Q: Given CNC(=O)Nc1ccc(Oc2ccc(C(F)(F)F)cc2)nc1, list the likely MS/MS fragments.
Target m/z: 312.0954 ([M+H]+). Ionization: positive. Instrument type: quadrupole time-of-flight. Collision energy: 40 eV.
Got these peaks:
mzs <- c(281.0537, 119.0246, 261.0476, 255.0744, 213.0479, 91.0300, 233.0529, 137.0351, 93.0455)
intensities <- c(100, 34, 21, 5, 5, 4, 4, 3, 2)
